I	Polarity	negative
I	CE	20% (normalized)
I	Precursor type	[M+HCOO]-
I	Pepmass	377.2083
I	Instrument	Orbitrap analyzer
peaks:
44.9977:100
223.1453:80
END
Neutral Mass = 332.2100
Candidate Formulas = C19H28N2O3 (+0.3 ppm), C17H30F2N2S (+1.0 ppm), C9H26F2N8O3 (+1.5 ppm); 10 CHNOPSFCl formulas within 5 ppm
Formula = C19H28N2O3
Fragments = 223.1453 C12H19N2O2-; 44.9977 CHO2-
Smiles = CC(C)C(NC(=O)OCc1ccccc1)C(=O)NC1CCCCC1
